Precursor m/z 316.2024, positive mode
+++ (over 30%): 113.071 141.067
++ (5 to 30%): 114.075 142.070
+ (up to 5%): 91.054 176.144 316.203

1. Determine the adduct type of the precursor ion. [M+H]+
2. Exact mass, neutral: 315.1947
3. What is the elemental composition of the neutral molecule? C18H25N3O2
4. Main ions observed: 141.067 C6H9N2O2+, 113.071 C5H9N2O+, 91.054 C7H7+
5. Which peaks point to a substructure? 91.054 = benzyl/tropylium
6. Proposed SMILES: O=C(CN1CCCNC1=O)NC1CCCC1Cc1ccccc1
7. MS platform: Bruker timsTOF Pro 2
8. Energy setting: 20/40/60 eV combined
9. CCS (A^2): 174.5
